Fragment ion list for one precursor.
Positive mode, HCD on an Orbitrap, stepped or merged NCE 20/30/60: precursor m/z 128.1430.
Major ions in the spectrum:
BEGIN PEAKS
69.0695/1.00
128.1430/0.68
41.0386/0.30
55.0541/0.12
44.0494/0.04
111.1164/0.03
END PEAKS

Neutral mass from [M+H-H2O]+: 128.1430 + 17.0033 = 145.1463 Da.
The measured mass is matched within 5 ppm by C8H19NO alone (-2.6 ppm, RDBE 0).
Reading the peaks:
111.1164 C8H15+, loss of ammonia (H3N)
69.0695 C5H9+, loss of C3H9N
55.0541 C4H7+, loss of C4H11N
44.0494 C2H6N+, loss of C6H12
41.0386 C3H5+, loss of C5H13N
Bond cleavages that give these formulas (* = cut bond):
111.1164 *C(C)CCCC(*)(C)C
Thus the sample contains heptaminol (C8H19NO), drawn as CC(N)CCCC(C)(C)O.
Superclass/class: Organooxygen compounds / Alcohols and polyols
